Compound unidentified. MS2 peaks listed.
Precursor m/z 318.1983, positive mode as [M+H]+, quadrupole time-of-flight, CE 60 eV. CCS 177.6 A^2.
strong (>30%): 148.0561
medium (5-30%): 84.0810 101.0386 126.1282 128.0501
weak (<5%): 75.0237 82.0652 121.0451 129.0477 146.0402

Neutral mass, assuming [M+H]+: 318.1983 - 1.0073 = 317.1910 Da.
Mass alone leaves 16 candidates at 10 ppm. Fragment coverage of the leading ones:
C20H28ClN 0.0 ppm, 26%
C18H24FN3O +2.2 ppm, 100%
C13H27N5O2S +7.8 ppm, 86%
Top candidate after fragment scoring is C18H24FN3O at +2.2 ppm with RDBE 8.
Taking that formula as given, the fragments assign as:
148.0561 C9H7FN+, loss of C9H18N2O
126.1282 C8H16N+, loss of C10H9FN2O
101.0386 C8H5+, loss of C10H20FN3O
84.0810 C5H10N+, loss of C13H15FN2O; tetrahydropyridinium (piperidine type)
The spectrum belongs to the C18H24FN3O compound CC(C)N1CCC(NC(=O)Cc2c[nH]c3cc(F)ccc23)CC1.
